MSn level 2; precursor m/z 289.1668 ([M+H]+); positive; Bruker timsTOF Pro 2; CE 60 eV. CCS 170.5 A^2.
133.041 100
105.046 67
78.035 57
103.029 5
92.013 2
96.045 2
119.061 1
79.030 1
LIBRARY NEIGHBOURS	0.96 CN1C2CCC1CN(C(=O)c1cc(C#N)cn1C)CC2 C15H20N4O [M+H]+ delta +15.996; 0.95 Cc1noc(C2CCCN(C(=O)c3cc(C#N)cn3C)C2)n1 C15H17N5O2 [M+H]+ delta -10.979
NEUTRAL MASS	288.1586
FORMULA	C15H20N4O2
FRAGMENTS	133.041 C7H5N2O+; 105.046 C6H5N2+; 103.029 C6H3N2+; 78.035 C5H4N+
GROUPS	amide, tertiary amine, nitrile, morpholine, pyrrolidine
SMILES	Cn1cc(C#N)cc1C(=O)N1CCC(N2CCOCC2)C1
